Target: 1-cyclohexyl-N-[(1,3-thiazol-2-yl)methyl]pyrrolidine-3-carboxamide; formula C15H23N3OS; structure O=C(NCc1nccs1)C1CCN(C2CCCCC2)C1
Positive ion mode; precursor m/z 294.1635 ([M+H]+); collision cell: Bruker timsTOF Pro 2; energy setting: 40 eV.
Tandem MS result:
+++ (30-100%): [98.0067 [C4H4NS+], 98.0609 [C5H8NO+], 115.0330 [C4H7N2S+], 180.1392 [C11H18NO+]]
++ (5-30%): [70.0664 [C4H8N+], 83.0862 [C6H11+], 109.0771 [C6H9N2+], 127.0333 [C5H7N2S+], 183.0595 [C8H11N2OS+], 194.0751 [C9H12N3S+], 212.0864 [C9H14N3OS+], 294.1638 [C15H24N3OS+]]
+ (0-5%): [86.0061 [C3H4NS+], 110.0970 [C7H12N+], 152.1447 [C10H18N+], 178.1232 [C11H16NO+]]
